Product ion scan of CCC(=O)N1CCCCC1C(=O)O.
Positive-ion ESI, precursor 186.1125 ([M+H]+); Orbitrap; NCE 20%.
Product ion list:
# Short
186.112 [C9H16NO3+]
# Medium
57.033 [C3H5O+],140.107 [C8H14NO+]
# Tall
84.080 [C5H10N+],130.086 [C6H12NO2+]
